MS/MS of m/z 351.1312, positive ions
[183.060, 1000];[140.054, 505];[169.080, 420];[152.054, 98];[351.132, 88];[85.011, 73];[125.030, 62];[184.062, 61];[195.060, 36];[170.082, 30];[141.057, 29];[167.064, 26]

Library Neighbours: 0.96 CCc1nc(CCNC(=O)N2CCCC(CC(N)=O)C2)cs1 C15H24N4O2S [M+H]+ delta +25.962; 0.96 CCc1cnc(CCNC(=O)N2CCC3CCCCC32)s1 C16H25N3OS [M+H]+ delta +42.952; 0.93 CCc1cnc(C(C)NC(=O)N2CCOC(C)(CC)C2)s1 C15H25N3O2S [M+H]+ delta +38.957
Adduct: [M+H]+
Candidate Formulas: C16H22N4OS2 (+1.2 ppm), C13H20F2N4O3S (+4.3 ppm), C12H20ClFN6O3 (-8.6 ppm); 85 CHNOPSFCl formulas within 10 ppm
Formula: C16H22N4OS2
Fragments: 183.060 C8H11N2OS+, 169.080 C8H13N2S+, 152.054 C8H10NS+, 140.054 C7H10NS+, 125.030 C6H7NS+
Smiles: C1CN(C(=O)NCCc2csc(CC)n2)CCC1c1nccs1
Instrument: Bruker timsTOF Pro 2
Collision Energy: stepped 20/40/60 eV
Ccs: 185.5
